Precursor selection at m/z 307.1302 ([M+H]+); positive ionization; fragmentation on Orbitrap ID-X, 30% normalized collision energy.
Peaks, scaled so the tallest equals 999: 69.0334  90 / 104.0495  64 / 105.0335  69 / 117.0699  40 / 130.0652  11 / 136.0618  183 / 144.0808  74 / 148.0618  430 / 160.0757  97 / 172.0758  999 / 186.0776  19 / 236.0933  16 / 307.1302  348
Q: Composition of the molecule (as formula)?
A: C16H14N6O
Q: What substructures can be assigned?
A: aniline nitrogen; benzene ring; pyrazole; pyrimidine
Q: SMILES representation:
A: c1ccc(-c2nc(CCNc3ncnc4[nH]ncc34)co2)cc1
